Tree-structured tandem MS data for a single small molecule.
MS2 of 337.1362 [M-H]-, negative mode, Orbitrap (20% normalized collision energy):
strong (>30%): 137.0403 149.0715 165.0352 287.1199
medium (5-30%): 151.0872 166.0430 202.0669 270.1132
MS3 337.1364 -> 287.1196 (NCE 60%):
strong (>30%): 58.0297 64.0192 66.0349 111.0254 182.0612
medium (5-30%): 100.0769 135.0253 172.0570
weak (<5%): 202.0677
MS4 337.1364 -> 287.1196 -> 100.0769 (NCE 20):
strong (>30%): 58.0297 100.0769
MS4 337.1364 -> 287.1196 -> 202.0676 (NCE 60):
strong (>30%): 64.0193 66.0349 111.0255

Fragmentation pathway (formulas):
C17H19F2N2O3- -(CH3FO)-> C16H16FN2O2- -(C11H6FNO)-> C5H10NO-
C17H19F2N2O3- -(CH3FO)-> C16H16FN2O2- -(C4H7NO)-> C12H9FNO-
Formula: C17H20F2N2O3
Smiles: CC(C)N1C(=O)CCC1C(=O)NC1(c2c(F)cccc2F)COC1
